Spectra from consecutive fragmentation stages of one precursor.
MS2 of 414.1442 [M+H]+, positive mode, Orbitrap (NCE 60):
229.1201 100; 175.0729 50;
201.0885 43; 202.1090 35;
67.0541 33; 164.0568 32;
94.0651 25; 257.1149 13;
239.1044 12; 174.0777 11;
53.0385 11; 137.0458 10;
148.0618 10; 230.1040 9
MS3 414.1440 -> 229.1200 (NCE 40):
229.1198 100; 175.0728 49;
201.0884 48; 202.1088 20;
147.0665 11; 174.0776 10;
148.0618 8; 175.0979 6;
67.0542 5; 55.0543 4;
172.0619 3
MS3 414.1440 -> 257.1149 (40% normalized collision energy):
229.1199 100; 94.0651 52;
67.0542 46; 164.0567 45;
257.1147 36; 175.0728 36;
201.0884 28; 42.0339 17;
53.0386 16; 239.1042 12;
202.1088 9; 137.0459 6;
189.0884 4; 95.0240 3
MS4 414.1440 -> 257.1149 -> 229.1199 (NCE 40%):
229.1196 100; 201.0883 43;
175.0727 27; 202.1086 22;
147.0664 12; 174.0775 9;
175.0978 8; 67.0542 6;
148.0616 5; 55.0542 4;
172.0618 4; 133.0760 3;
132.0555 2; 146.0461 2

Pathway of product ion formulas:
C19H21ClN7O2+ -(C8H8ClNO2)-> C11H13N6+
C19H21ClN7O2+ -(C7H8ClNO)-> C12H13N6O+ -(CO)-> C11H13N6+
{"formula": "C19H20ClN7O2", "smiles": "COc1ccc(Cl)cc1NC(=O)C1CCCN(c2cc(-n3cncn3)ncn2)C1"}
